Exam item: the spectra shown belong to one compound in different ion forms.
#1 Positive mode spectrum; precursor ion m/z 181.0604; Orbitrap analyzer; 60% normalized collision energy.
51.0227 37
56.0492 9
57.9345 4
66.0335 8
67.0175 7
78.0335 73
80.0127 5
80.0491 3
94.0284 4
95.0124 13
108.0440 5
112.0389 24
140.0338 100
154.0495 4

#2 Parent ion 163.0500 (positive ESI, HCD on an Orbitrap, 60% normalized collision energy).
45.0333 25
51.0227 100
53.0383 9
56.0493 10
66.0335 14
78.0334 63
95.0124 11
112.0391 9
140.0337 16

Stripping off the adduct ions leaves 180.0531 from 181.0604 as [M+H]+, 180.0533 from 163.0500 as [M+H-H2O]+.
1. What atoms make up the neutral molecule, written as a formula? C8H8N2O3
2. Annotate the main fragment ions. from the [M+H-H2O]+ precursor, 78.0334 C5H4N+
3. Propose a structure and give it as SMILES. CNC(=O)c1ccc(C(=O)O)cn1
